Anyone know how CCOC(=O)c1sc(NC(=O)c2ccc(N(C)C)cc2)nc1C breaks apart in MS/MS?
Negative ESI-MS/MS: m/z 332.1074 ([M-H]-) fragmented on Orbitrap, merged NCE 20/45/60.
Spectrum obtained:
137.989,0.070 C5H2N2OS-
172.051,0.075
173.059,0.243
184.031,0.248 C7H8N2O2S-
188.083,0.666
260.087,0.071
332.107,1.000 C16H18N3O3S-
